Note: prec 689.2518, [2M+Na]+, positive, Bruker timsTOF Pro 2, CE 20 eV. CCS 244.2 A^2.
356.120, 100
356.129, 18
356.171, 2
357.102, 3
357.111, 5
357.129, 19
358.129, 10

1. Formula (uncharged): C16H19N3O5
